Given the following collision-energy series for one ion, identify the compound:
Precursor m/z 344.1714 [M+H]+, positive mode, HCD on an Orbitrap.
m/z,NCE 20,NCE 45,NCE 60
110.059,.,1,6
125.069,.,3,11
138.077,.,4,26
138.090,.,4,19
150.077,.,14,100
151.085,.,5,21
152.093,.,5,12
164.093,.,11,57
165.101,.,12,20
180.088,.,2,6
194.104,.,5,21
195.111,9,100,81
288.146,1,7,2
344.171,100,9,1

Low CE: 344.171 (C17H22N5O3+) most intense. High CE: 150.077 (C6H8N5+) most intense.
Q: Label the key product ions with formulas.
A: 195.111 C8H13N5O+, 194.104 C8H12N5O+, 165.101 C7H11N5+, 164.093 C7H10N5+, 152.093 C6H10N5+, 151.085 C6H9N5+, 150.077 C6H8N5+, 138.090 C6H10N4+
Q: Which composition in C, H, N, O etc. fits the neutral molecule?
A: C17H21N5O3
Q: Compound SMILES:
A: CCC(=O)c1ccc(OCc2nc(N)nc(N3CCOCC3)n2)cc1
